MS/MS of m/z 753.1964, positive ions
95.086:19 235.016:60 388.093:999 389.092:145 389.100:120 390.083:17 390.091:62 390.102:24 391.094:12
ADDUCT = [2M+Na]+
NEUTRAL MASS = 365.1021
FORMULA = C14H18F3N3O3S
PRECURSOR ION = C28H36F6N6NaO6S2+
SMILES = NS(=O)(=O)c1cccc(CNC(=O)N2CCC(C(F)(F)F)CC2)c1
INSTRUMENT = Bruker timsTOF Pro 2
COLLISION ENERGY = 60 eV
CCS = 247.4
